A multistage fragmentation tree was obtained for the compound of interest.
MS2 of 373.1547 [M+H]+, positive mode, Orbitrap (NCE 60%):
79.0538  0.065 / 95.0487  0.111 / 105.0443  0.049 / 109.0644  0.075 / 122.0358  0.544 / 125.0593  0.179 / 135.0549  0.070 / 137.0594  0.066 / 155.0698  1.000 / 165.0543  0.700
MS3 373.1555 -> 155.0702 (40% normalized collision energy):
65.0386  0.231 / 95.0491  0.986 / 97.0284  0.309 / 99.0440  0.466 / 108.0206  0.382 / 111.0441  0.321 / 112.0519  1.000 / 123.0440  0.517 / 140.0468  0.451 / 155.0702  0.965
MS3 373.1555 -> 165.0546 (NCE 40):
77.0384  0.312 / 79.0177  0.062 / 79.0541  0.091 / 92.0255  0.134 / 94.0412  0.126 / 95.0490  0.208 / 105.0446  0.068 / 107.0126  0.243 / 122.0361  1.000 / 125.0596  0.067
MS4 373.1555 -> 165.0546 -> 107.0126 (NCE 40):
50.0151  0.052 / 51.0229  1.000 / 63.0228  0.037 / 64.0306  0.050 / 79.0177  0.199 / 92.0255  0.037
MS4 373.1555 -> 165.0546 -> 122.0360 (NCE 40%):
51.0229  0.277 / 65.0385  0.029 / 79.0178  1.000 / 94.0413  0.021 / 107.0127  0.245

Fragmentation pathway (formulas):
C20H22FN2O4+ -(C11H13FN2O)-> C9H9O3+ -(C3H6O)-> C6H3O2+
C20H22FN2O4+ -(C11H13FN2O)-> C9H9O3+ -(C2H3O)-> C7H6O2+
- Identify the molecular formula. C20H21FN2O4
- Resolved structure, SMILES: COc1cc(OC)cc(C(=O)NCC2CC(=O)N(c3ccc(F)cc3)C2)c1
